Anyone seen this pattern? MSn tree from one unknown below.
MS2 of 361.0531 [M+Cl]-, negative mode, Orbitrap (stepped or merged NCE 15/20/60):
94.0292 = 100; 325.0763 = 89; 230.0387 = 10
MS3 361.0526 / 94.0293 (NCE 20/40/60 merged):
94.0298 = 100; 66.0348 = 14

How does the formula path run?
C16H14ClN4O2S-, minus C11H10ClN3OS gives C5H4NO-
Question: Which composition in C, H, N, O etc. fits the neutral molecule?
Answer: C16H14N4O2S
Question: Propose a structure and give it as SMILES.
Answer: O=C(c1cc(-c2cccs2)[nH]n1)N1CC(Oc2cccnc2)C1
